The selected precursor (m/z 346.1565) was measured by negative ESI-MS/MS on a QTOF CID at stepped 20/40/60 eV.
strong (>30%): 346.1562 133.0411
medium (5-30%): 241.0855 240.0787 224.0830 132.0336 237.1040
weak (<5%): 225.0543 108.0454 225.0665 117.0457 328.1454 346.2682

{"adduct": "[M-H]-", "neutral_mass": "347.1634", "formula": "C21H21N3O2", "groups": "amide, aniline nitrogen, benzene ring, pyridine", "smiles": "Cc1ccccc1CNc1ccccc1NC(=O)c1ccc(=O)n(C)c1"}
